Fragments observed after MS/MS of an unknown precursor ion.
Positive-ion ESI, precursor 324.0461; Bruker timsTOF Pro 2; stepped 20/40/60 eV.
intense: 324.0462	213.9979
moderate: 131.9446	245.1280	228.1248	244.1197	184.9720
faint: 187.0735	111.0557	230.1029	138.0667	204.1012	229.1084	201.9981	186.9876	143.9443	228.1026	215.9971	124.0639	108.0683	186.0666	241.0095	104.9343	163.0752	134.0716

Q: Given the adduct [M+H]+, what is the neutral mass? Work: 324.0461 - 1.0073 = 323.0388 Da.
The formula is C12H14BrN5O (+2.0 ppm, RDBE 8).
Given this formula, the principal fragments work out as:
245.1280 C12H15N5O+, loss of a bromine radical (Br)
244.1197 C12H14N5O+, loss of hydrogen bromide (BrH)
228.1248 C12H14N5+, loss of BrHO
213.9979 C7H9BrN3+, loss of C5H6N2O
184.9720 C6H6BrN2+, loss of C6H9N3O
Compound: 2-{[(5-bromo-2,6-dimethylpyrimidin-4-yl)amino]methyl}-6-methyl-3,4-dihydropyrimidin-4-one. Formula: C12H14BrN5O. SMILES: Cc1cc(=O)[nH]c(CNc2nc(C)nc(C)c2Br)n1.
